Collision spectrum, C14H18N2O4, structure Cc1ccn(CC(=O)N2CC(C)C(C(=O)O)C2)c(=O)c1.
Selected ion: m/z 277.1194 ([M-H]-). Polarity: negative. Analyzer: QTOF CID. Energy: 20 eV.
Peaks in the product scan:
mass/charge = 233.1293, 122.0611, 277.1201, 128.0723
Rel. Int. = 1.00, 0.83, 0.71, 0.25
ion = C13H17N2O2-, C7H8NO-, C14H17N2O4-, C6H10NO2-
CCS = 169.9
